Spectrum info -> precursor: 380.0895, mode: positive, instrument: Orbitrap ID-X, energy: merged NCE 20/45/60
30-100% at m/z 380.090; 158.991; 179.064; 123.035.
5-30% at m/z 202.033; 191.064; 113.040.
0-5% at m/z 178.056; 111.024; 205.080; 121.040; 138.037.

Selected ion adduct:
[M+H]+
MONOISOTOPIC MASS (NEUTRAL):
379.0824
Composition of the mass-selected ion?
C17H19FN3O2S2+
Key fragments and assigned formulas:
205.080 C11H13N2S+; 202.033 C8H9FNO2S+; 191.064 C10H11N2S+; 179.064 C9H11N2S+; 178.056 C9H10N2S+; 158.991 C6H4FO2S+
State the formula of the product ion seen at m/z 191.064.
C10H11N2S+
Neutral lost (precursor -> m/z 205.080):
C6H6FNO2S
Deduce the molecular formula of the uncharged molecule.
C17H18FN3O2S2
How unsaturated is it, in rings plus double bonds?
10
Present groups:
sulfonamide; benzene ring; thiophene; pyrazole; aryl fluoride
Candidate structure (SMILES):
c1ccc(S(=O)(=O)NCCn2nc(C)c(-c3cccs3)c2C)c(F)c1
